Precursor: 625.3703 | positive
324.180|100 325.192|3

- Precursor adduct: [2M+Na]+
- Monoisotopic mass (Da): 301.1903
- Chemical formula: C16H23N5O
- formula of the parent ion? C32H46N10NaO2+
- Instrument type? Bruker timsTOF Pro 2
- Energy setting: 20 eV
- Collision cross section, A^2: 261.4
